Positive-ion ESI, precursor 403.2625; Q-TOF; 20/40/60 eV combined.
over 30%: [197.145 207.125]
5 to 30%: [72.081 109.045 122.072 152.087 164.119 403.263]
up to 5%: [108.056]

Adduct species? [M+H]+. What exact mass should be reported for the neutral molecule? 402.2543. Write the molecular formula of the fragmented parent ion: C21H32FN6O+. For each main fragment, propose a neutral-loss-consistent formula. 207.125 C10H15N4O+; 197.145 C11H18FN2+; 109.045 C7H6F+. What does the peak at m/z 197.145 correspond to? C11H18FN2+. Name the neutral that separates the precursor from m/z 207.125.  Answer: C11H17FN2. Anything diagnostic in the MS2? 109.045 = fluorobenzyl. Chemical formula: C21H31FN6O. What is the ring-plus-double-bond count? 9. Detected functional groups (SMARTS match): tertiary amine; urea; benzene ring; aryl fluoride. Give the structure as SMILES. CN(C)CCN(Cc1ccc(F)cc1)C(=O)NCCc1nnc2n1CCCCC2.
